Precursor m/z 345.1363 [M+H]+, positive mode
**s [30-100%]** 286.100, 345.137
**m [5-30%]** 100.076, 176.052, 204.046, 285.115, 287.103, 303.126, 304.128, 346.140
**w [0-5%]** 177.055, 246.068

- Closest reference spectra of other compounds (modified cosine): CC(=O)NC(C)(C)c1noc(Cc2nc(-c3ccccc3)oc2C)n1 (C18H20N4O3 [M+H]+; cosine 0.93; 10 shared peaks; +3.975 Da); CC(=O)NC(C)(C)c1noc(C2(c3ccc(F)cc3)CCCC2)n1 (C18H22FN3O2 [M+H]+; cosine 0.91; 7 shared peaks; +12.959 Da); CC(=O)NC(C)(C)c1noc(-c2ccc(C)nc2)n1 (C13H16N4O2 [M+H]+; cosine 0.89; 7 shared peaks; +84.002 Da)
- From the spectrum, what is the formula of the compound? C17H17FN4O3
- Label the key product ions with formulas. 303.126 C15H16FN4O2+, 286.100 C15H13FN3O2+, 285.115 C15H14FN4O+, 246.068 C12H9FN3O2+, 176.052 C10H7FNO+, 100.076 C5H10NO+
- Predicted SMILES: CC(=O)NC(C)(C)c1noc(Cc2coc(-c3ccc(F)cc3)n2)n1
- MS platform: Bruker timsTOF Pro 2
- Energy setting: 20 eV
- CCS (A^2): 175.2
